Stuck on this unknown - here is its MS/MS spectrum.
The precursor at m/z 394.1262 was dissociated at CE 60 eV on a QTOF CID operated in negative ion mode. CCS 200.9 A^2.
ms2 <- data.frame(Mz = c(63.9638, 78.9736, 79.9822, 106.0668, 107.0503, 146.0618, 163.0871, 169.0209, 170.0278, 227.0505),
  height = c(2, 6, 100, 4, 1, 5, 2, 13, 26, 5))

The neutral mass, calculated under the [M-H]- assumption, is 394.1262 + 1.0073 = 395.1335 Da.
134 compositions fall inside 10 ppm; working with C18H25N3O3S2 (-0.7 ppm; RDBE 8).
Can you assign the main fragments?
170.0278 C7H8NO2S-, loss of C11H16N2OS
169.0209 C7H7NO2S-, loss of C11H17N2OS
146.0618 C9H8NO-, loss of C9H16N2O2S2
79.9822 H2NO2S-, loss of C18H22N2OS
78.9736 HNO2S-, loss of C18H23N2OS
The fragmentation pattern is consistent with Cc1ccc(S(N)(=O)=O)cc1C(=O)N(C)C(C)c1sc(C(C)C)nc1C, formula C18H25N3O3S2.
